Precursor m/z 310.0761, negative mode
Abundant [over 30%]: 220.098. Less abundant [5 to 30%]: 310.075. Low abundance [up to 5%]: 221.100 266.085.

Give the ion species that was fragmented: [M-H]-
Elemental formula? C14H17NO5S
Which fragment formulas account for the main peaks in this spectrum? 220.098 C12H14NO3-
Putative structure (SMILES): COc1ccc(C(=O)NC2(C(=O)O)CCSC2)cc1OC
MS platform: Bruker timsTOF Pro 2
CE: 20 eV
CCS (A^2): 177.7
